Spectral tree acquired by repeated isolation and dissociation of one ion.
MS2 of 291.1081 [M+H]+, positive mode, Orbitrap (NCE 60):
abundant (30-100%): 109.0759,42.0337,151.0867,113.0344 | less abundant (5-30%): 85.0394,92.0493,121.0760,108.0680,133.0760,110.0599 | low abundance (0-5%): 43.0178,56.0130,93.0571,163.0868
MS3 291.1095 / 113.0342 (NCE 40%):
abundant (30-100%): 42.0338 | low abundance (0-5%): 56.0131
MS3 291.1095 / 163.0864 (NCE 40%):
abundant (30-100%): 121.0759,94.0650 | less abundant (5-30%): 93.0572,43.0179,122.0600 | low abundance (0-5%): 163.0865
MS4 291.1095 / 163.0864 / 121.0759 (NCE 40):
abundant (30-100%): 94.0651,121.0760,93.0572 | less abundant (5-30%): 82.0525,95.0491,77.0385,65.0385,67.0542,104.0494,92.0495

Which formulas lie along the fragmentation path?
C13H15N4O4+, minus C9H10N2O2 gives C4H5N2O2+
C13H15N4O4+, minus C4H4N2O3 gives C9H11N2O+, minus C2H2O gives C7H9N2+
{"formula": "C13H14N4O4", "smiles": "CC(=O)Nc1ccc(NC(=O)CN2CC(=O)NC2=O)cc1"}
